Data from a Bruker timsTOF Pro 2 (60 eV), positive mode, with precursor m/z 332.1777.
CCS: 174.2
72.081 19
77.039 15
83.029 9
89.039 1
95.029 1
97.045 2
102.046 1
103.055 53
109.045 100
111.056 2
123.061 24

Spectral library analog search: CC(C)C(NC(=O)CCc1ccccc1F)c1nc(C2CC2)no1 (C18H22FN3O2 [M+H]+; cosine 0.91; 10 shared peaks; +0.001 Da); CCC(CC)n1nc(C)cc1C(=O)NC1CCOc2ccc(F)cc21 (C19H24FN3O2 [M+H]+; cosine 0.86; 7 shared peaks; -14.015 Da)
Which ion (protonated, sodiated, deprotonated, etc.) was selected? [M+H]+
State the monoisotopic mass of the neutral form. 331.1696
What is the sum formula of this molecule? C18H22FN3O2
Fragmentation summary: 123.061 C8H8F+; 109.045 C7H6F+; 103.055 C8H7+; 77.039 C6H5+; 72.081 C4H10N+
Structure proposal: CC(C)C(NC(=O)CCc1ccc(F)cc1)c1nc(C2CC2)no1
Compound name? N-[1-(3-cyclopropyl-1,2,4-oxadiazol-5-yl)-2-methylpropyl]-3-(4-fluorophenyl)propanamide
